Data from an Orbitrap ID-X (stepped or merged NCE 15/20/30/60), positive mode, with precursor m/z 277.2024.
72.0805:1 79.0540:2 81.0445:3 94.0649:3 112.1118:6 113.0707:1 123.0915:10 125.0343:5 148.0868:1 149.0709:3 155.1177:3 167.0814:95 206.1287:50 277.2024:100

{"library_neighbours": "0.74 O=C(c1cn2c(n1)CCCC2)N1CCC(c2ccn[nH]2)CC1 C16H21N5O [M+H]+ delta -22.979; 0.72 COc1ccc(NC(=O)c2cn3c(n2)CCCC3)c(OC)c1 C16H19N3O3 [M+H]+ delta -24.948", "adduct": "[M+H]+", "candidate_formulas": "C15H24N4O (+0.4 ppm), C15H32S2 (+2.1 ppm), C12H25FN4O2 (-3.7 ppm)", "formula": "C15H24N4O", "rdbe": "6", "groups": "amide; tertiary amine; pyrrolidine; imidazole", "smiles": "CC(CNC(=O)c1ncc2n1CCCC2)N1CCCC1"}
